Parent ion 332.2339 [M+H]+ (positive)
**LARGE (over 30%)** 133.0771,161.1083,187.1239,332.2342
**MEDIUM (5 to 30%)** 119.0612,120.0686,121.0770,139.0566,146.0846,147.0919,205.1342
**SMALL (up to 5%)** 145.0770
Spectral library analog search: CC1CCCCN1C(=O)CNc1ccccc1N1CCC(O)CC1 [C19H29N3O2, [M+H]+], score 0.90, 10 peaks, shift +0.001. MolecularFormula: C19H29N3O2. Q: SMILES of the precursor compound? CC1CCCN(C(=O)CNc2ccccc2N2CCC(O)CC2)C1. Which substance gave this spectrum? 2-{[2-(4-hydroxypiperidin-1-yl)phenyl]amino}-1-(3-methylpiperidin-1-yl)ethan-1-one. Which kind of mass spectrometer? Bruker timsTOF Pro 2. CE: 20/40/60 eV combined. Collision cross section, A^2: 182.0.
